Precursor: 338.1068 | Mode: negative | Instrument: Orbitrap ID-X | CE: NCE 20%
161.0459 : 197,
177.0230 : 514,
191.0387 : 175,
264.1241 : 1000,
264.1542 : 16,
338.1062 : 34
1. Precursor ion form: [M-H]-
2. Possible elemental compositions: C13H22FNO6S (-3.3 ppm), C17H17N5OS (-3.8 ppm), C11H21F4NO4S (+3.9 ppm), C11H16F3N5O4 (-4.0 ppm); 33 CHNOPSFCl formulas within 5 ppm
3. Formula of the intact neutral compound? C17H17N5OS
4. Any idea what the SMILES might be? Cc1ccc(C)c(NC(=O)CSc2ncnc3nc(C)ncc23)c1
